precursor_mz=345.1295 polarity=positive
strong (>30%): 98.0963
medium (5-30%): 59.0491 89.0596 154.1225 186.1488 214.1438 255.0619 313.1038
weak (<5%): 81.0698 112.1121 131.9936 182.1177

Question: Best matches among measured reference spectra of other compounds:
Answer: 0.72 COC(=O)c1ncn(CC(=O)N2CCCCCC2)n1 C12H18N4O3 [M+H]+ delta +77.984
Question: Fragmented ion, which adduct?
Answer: [M+H]+
Question: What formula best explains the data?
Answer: C15H24N2O3S2
Question: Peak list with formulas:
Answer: 313.1038 C14H21N2O2S2+, 255.0619 C11H15N2OS2+, 214.1438 C11H20NO3+, 186.1488 C10H20NO2+, 154.1225 C9H16NO+, 98.0963 C6H12N+, 89.0596 C4H9O2+, 59.0491 C3H7O+
Question: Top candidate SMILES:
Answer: COCC(OC)C(=O)N1CCC(CSc2nc(C)cs2)CC1
Question: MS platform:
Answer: Orbitrap ID-X
Question: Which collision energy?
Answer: 30% (normalized)
